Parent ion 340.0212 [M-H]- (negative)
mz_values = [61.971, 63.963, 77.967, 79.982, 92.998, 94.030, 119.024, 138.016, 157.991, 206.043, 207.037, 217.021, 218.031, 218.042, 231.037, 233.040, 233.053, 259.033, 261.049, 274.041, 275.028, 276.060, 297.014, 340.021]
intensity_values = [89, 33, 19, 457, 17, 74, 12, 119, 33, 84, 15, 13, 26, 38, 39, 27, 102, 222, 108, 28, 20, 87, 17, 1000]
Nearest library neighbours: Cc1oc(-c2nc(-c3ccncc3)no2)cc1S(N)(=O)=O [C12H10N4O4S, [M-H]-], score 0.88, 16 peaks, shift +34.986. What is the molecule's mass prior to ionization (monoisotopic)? 341.0282. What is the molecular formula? C13H9F2N3O4S. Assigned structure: Cc1oc(-c2nc(-c3ccc(F)c(F)c3)no2)cc1S(N)(=O)=O. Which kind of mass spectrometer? Bruker timsTOF Pro 2. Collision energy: 20/40/60 eV combined. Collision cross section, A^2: 178.8.
